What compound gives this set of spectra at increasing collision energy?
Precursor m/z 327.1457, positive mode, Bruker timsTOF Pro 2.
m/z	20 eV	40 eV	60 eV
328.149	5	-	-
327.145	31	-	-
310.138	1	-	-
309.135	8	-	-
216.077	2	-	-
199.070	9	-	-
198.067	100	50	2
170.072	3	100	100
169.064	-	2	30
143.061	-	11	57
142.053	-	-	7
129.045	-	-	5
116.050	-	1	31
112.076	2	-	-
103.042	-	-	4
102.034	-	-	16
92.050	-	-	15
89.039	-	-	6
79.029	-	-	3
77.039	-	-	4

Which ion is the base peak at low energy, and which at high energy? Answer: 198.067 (C11H8N3O+) and 170.072 (C10H8N3+), respectively.
Identify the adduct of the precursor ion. [M+H]+. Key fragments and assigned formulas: 198.067 C11H8N3O+; 170.072 C10H8N3+; 169.064 C12H9O+; 143.061 C9H7N2+; 116.050 C8H6N+; 102.034 C7H4N+; 92.050 C6H6N+. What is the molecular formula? C17H18N4O3. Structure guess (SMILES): O=C(O)C1CCCN(C(=O)c2cccc(Nc3cnccn3)c2)C1.
